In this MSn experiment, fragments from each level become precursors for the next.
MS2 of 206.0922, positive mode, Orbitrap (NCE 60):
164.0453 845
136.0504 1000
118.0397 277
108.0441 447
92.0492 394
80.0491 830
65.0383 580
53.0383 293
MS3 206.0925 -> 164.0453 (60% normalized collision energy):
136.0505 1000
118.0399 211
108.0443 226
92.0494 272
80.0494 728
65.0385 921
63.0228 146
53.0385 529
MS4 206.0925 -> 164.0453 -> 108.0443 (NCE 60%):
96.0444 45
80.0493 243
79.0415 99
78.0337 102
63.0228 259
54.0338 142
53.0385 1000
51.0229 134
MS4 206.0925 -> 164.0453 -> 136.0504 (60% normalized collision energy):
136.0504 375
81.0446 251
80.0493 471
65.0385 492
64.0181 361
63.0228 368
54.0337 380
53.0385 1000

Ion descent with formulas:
C10H12N3O2+ -(C3H6)-> C7H6N3O2+ -(CN2O)-> C6H6NO+
C10H12N3O2+ -(C3H6)-> C7H6N3O2+ -(CO)-> C6H6N3O+
Question: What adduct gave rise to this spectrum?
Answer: [M+H]+
Question: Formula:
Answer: C10H11N3O2
Question: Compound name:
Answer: 1-isopropyl-1H-pyrazolo[3,4-b]pyridine-5-carboxylic acid
Question: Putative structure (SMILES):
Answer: CC(C)n1ncc2cc(C(=O)O)cnc21
